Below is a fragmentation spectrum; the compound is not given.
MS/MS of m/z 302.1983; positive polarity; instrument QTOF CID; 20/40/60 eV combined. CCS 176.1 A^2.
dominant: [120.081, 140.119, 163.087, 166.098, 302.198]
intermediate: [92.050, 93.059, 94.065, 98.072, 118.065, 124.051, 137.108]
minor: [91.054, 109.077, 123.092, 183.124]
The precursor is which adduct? [M+H]+
MS2 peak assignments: 166.098 C8H12N3O+; 163.087 C9H11N2O+; 140.119 C7H14N3+; 124.051 C5H6N3O+; 120.081 C8H10N+; 94.065 C6H8N+; 93.059 C6H7N+; 92.050 C6H6N+
Neutral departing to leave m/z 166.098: C8H12N2
What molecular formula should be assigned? C16H23N5O
Top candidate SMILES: CC(Cc1cccnc1)NC(=O)Nc1cn(C)nc1C(C)C
